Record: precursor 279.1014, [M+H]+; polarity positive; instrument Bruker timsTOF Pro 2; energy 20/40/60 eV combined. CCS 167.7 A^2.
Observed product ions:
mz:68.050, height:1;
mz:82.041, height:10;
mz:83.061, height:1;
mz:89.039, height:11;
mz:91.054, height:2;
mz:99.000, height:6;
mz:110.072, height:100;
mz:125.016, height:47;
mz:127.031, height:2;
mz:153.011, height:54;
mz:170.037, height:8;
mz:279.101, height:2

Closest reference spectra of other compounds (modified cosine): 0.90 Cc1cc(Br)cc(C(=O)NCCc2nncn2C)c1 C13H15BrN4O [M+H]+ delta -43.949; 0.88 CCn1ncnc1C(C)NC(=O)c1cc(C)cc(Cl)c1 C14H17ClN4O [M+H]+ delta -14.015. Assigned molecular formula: C13H15ClN4O. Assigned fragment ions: 153.011 C8H6ClO+, 125.016 C7H6Cl+, 110.072 C5H8N3+. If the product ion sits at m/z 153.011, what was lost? C5H10N4. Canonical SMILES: Cc1ccc(Cl)cc1C(=O)NC(C)(C)c1nnc[nH]1.
